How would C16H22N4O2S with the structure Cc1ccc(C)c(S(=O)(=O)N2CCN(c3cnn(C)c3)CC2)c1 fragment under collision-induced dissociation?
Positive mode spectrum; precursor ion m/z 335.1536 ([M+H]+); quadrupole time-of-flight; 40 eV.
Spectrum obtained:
- intense [30-100%]: 124.0877 [C6H10N3+]
- moderate [5-30%]: 166.1221
Ion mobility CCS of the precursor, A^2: 178.9
